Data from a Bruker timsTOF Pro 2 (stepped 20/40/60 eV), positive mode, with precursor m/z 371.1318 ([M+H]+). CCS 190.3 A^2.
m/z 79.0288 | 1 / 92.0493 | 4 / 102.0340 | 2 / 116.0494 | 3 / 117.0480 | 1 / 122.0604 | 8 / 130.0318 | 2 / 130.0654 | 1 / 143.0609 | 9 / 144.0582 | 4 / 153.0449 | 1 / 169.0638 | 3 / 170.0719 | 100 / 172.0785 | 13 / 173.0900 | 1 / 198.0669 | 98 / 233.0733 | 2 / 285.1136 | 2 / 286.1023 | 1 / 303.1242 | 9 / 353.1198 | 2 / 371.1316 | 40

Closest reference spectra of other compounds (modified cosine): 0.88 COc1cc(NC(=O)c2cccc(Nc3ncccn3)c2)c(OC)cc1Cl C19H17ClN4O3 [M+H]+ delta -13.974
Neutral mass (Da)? 370.1241
Molecular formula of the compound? C19H16F2N4O2
Functional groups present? amide; aniline nitrogen; benzene ring; pyrimidine
Candidate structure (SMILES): Cc1cc(NC(=O)c2cccc(Nc3ncccn3)c2)ccc1OC(F)F
